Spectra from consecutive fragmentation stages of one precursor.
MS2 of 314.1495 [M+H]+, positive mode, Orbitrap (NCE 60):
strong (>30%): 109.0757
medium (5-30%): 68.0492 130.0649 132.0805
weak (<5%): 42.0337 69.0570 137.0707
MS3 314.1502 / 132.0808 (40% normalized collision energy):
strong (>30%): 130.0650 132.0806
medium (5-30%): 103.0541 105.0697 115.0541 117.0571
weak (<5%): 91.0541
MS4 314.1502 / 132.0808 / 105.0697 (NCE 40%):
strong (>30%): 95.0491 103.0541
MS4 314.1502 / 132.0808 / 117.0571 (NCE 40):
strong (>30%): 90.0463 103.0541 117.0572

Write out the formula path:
C17H20N3O3+, minus C8H10N2O3 gives C9H10N+, minus CHN gives C8H9+
C17H20N3O3+, minus C8H10N2O3 gives C9H10N+, minus CH3 gives C8H7N+
1. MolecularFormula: C17H19N3O3
2. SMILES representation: Cc1n[nH]c(C)c1CC(=O)N1Cc2ccccc2C(C(=O)O)C1
